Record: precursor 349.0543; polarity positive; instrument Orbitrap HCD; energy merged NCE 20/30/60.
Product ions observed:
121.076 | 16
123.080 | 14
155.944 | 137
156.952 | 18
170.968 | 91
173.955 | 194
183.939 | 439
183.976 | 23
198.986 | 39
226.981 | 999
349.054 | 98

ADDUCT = [M+H]+
FORMULA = C16H17BrN2O2
RDBE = 9
GROUPS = amide, benzene ring, pyridine, aryl bromide
SMILES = Cc1ccc(OCCNC(=O)c2cncc(Br)c2)cc1C
